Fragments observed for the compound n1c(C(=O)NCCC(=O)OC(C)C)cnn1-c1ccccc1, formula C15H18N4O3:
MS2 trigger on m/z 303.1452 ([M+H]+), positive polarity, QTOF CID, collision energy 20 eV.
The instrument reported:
172.051 (25, C9H6N3O+), 189.078 (5, C9H9N4O+), 201.078 (81, C10H9N4O+), 243.088 (100, C12H11N4O2+), 261.099 (22, C12H13N4O3+)
